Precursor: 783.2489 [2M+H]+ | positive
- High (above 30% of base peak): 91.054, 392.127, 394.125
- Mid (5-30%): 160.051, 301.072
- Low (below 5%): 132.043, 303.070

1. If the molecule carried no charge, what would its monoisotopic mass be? 391.1200
2. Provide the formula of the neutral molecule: C21H18ClN5O
3. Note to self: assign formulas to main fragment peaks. 392.127 C21H19ClN5O+, 160.051 C8H6N3O+, 91.054 C7H7+
4. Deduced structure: c1ccccc1CNc1ccc(NC(=O)c2ccc3c(c2)nnn3C)cc1Cl
5. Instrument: Bruker timsTOF Pro 2
6. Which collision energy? 20/40/60 eV combined
7. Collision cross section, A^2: 286.6
